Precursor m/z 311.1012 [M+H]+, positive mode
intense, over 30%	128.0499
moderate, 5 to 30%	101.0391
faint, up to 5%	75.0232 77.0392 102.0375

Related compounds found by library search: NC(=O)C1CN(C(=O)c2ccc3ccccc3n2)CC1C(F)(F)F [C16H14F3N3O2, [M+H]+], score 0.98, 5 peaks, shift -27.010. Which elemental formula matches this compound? C15H13F3N2O2. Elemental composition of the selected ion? C15H14F3N2O2+. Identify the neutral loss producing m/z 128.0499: C6H8F3NO2. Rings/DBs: 9. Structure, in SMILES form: c12ccccc1nc(C(=O)N1CCC(O)(C(F)(F)F)C1)cc2. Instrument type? Bruker timsTOF Pro 2. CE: 60 eV. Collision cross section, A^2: 164.5.
